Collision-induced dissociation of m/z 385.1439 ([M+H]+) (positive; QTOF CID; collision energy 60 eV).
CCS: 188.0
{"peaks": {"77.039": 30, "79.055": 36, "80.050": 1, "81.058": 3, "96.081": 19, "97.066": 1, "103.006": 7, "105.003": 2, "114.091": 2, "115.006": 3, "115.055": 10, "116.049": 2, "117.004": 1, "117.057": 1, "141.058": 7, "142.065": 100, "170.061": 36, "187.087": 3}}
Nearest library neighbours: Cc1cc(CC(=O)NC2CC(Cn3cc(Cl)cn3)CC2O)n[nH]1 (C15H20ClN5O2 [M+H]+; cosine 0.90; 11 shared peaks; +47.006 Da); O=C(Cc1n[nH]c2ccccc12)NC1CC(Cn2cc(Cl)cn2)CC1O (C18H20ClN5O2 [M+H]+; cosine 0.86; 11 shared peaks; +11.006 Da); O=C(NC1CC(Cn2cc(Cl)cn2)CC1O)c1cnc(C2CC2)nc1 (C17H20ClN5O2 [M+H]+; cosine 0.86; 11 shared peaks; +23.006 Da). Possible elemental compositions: C10H24N8O4S2 (+1.1 ppm), C16H14F2N10 (-1.2 ppm), C26H16N4 (-2.3 ppm), C20H21ClN4O2 (+3.4 ppm), C14H20N6O7 (-7.1 ppm); 127 CHNOPSFCl formulas within 10 ppm. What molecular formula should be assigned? C20H21ClN4O2. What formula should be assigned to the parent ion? C20H22ClN4O2+. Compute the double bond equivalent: 12. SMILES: O=C(Cc1ccc2cccnc2c1)NC1CC(Cn2cc(Cl)cn2)CC1O. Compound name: rac-N-[(1R,2R)-4-[(4-chloro-1H-pyrazol-1-yl)methyl]-2-hydroxycyclopentyl]-2-(quinolin-7-yl)acetamide.
